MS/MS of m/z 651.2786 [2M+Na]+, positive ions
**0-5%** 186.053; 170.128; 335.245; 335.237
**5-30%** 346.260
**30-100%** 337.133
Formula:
C15H20F2N2O3
Calculated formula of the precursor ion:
C30H40F4N4NaO6+
What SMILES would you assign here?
FC(F)C1(O)CCN(C(=O)c2cc(C)c(CC)nc2O)CC1
Instrument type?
Bruker timsTOF Pro 2
Energy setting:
40 eV
CCS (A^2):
250.6
